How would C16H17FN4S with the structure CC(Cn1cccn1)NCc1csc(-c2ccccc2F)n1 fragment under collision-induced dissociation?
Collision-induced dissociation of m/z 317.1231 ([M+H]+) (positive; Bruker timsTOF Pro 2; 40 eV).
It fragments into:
70.996 : 0.08 | 122.041 : 0.12 | 165.018 : 0.03 | 192.029 : 1.00 [C10H7FNS+] | 220.059 : 0.03 [C12H11FNS+]
